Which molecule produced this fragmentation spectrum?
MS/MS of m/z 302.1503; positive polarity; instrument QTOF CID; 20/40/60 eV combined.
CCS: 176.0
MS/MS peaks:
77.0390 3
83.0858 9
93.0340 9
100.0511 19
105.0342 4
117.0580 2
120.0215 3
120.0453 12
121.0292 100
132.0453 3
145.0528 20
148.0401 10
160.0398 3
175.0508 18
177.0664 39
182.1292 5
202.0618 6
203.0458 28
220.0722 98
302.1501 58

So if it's [M+H]+, the molecule itself is 302.1503 - 1.0073 = 301.1430 Da.
My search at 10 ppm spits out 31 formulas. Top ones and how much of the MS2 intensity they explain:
C16H19N3O3 +1.3 ppm, 100%
C11H20ClN7O +4.1 ppm, 99%
C10H20N7O2P +4.7 ppm, 93%
C9H16FN9O2 +6.4 ppm, 94%
Preferred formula C16H19N3O3 -- +1.3 ppm, RDBE 9, strongest fragment support.
Formulas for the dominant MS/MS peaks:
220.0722 C10H10N3O3+, loss of C6H10
203.0458 C10H7N2O3+, loss of C6H13N
202.0618 C10H8N3O2+, loss of C6H12O
182.1292 C9H16N3O+, loss of C7H4O2
177.0664 C9H9N2O2+, loss of C7H11NO
175.0508 C9H7N2O2+, loss of C7H13NO
100.0511 C3H6N3O+, loss of C13H14O2
93.0340 C6H5O+, loss of C10H15N3O2
83.0858 C6H11+, loss of C10H9N3O3
Portions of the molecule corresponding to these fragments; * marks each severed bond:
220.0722 *NC(=O)Cc1noc(-c2ccccc2O)n1
203.0458 *C(=O)Cc1noc(-c2ccccc2O)n1
202.0618 *NC(=O)Cc1noc(-c2ccccc2*)n1
177.0664 *Cc1noc(-c2ccccc2O)n1
Identification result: N-cyclohexyl-2-[5-(2-hydroxyphenyl)-1,2,4-oxadiazol-3-yl]acetamide (C16H19N3O3) with SMILES O=C(Cc1noc(-c2ccccc2O)n1)NC1CCCCC1.
